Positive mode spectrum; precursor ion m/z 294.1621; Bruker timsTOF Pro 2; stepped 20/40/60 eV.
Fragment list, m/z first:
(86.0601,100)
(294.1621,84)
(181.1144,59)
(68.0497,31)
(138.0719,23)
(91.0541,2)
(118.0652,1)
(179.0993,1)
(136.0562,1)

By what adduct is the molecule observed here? [M+H]+. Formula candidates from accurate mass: C15H20FN3O2 (+3.0 ppm), C10H21ClFN7 (+5.9 ppm), C18H19N3O (+6.9 ppm); 15 CHNOPSFCl formulas within 10 ppm. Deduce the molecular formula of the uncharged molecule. C15H20FN3O2. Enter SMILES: O=C(C1CC(O)CN1)N1CCN(c2ccccc2F)CC1.
